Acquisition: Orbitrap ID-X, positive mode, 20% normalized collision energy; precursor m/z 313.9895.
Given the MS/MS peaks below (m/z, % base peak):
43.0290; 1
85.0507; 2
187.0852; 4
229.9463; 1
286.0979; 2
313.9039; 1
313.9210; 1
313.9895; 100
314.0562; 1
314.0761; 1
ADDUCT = [M+H]+
FORMULA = C9H8IN5
FRAGMENTS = 187.0852 C9H9N5+
NEUTRAL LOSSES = I (an iodine radical) to 187.0852
SMILES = c1cc(-c2nc(N)nc(N)n2)ccc1I
